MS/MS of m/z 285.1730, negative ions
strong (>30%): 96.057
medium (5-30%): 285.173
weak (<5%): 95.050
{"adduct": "[M-H]-", "candidate_formulas": "C14H27N2O2P (-2.6 ppm), C16H22N4O (+3.2 ppm), C16H30S2 (+4.8 ppm), C9H19FN10 (+8.6 ppm); 11 CHNOPSFCl formulas within 10 ppm", "formula": "C16H22N4O", "smiles": "Cc1ccc(NC(=O)CC(C)n2nc(C)nc2C)c(C)c1", "instrument": "Bruker timsTOF Pro 2", "collision_energy": "20/40/60 eV combined", "ccs": "178.0"}
